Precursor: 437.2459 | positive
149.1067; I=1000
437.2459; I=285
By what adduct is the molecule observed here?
[M+H]+
What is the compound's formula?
C24H29FN6O
SMILES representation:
COc1ccc(-c2ncnc(N3CCN(Cc4c5c(nn4C)CCCC5)CC3)c2F)cc1
Which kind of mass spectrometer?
Orbitrap ID-X
Collision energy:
NCE 20
